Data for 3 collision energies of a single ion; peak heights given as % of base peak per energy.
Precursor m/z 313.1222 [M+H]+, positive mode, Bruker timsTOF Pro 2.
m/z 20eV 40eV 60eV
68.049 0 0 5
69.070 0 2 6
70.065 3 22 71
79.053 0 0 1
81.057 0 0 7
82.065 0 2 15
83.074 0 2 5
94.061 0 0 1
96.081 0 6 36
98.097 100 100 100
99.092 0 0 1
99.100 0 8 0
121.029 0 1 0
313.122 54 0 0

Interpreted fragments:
98.097 C6H12N+, 96.081 C6H10N+, 82.065 C5H8N+, 70.065 C4H8N+
State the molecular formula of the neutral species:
C14H20N2O4S
Structure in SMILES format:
CN1CCC(N(C)S(=O)(=O)c2cccc(C(=O)O)c2)CC1
